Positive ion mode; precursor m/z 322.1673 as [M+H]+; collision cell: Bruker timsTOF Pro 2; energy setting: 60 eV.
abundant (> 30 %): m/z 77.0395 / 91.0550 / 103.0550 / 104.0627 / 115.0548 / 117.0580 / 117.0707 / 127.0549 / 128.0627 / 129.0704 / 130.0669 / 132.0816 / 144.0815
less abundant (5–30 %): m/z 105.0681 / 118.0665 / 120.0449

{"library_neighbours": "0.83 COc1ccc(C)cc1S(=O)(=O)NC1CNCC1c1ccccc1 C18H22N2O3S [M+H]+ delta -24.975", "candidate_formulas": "C14H27NO5S (-3.0 ppm), C18H19N5O (+3.3 ppm), C15H23N5OS (-7.2 ppm), C15H25F2NO2S (+8.1 ppm); 24 CHNOPSFCl formulas within 10 ppm", "formula": "C18H19N5O", "fragments": "129.0704 C10H9+, 128.0627 C10H8+, 117.0580 C8H7N+, 115.0548 C9H7+, 91.0550 C7H7+", "diagnostic_ions": "91.0550 = benzyl/tropylium; 77.0395 = phenyl", "smiles": "c1ccc2c(c1)nnn2CC(=O)N1CC(N)C(c2ccccc2)C1", "name": "rac-1-[(3R,4S)-3-amino-4-phenylpyrrolidin-1-yl]-2-(1H-1,2,3-benzotriazol-1-yl)ethan-1-one"}
